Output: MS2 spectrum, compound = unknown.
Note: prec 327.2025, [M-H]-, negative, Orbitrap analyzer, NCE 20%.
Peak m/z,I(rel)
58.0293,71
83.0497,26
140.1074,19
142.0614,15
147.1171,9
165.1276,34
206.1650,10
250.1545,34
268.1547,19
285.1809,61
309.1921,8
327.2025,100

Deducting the [M-H]- adduct from the precursor gives 327.2025 + 1.0073 = 328.2098 Da.
Candidates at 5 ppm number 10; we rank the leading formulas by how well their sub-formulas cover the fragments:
C15H28N4O4 -3.9 ppm, 100%
C11H24N10O2 +4.3 ppm, 68%
C13H30F2N4OS -3.2 ppm, 67%
m/z 268.1547: C14H22NO4- (C15H28N4O4); unassigned (C11H24N10O2).
Fragment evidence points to C15H28N4O4; deviation -3.9 ppm, 4 rings plus double bonds.
What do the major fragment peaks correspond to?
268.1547 C14H22NO4-, loss of CH5N3
250.1545 C13H20N3O2-, loss of C2H7NO2
165.1276 C11H17O-, loss of C4H10N4O3
83.0497 C5H7O-, loss of C10H20N4O3
58.0293 C2H4NO-, loss of C13H23N3O3
Product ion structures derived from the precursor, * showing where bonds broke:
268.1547 *C1CC(C(=O)O)C(O)C1C(NC(C)=O)C(CC)CC
58.0293 *NC(C)=O
Compound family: Carboxylic acids and derivatives / Amino acids, peptides, and analogues
The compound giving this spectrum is Peramivir, C15H28N4O4, SMILES CCC(CC)C(NC(C)=O)C1C(N=C(N)N)CC(C(=O)O)C1O.
Configuration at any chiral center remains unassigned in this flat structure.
